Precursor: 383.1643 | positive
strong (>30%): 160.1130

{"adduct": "[M+H]+", "neutral_mass": "382.1560", "formula": "C21H23ClN4O", "fragments": "160.1130 C11H14N+", "rdbe": "12", "name": "{[5-(2-chlorophenyl)-1,3,4-oxadiazol-2-yl]methyl}(methyl){[2-(pyrrolidin-1-yl)phenyl]methyl}amine", "smiles": "CN(Cc1nnc(-c2ccccc2Cl)o1)Cc1ccccc1N1CCCC1", "instrument": "Bruker timsTOF Pro 2", "collision_energy": "20 eV", "ccs": "190.8"}
